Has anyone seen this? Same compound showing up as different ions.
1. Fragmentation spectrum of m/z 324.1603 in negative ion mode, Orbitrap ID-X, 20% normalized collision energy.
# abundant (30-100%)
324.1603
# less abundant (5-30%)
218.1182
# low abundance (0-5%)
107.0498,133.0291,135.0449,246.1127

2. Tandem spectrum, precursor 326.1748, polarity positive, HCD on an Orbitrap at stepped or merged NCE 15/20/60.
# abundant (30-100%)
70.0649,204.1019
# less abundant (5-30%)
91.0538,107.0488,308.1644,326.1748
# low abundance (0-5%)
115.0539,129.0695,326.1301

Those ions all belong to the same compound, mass 325.1676 from 324.1603 as [M-H]-, 325.1675 from 326.1748 as [M+H]+.
Write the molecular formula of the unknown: C20H23NO3
Interpreted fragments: from the [M-H]- precursor, 218.1182 C13H16NO2-; 133.0291 C8H5O2-; 107.0498 C7H7O-
Write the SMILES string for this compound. O=C(Cc1ccc(O)cc1)N1CCCC1CC(O)c1ccccc1
